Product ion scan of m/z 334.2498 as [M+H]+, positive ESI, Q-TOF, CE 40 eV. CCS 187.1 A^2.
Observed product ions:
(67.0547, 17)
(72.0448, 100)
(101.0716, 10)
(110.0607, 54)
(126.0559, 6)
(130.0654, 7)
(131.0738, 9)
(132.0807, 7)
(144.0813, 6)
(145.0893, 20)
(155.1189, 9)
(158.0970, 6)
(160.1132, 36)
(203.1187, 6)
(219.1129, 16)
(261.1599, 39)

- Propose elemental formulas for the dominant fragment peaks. 261.1599 C15H21N2O2+, 110.0607 C6H8NO+, 72.0448 C3H6NO+
- Molecular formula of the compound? C19H31N3O2
- SMILES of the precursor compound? Cc1c(COC(C)C)cccc1NC1CCN(C(=O)N(C)C)CC1
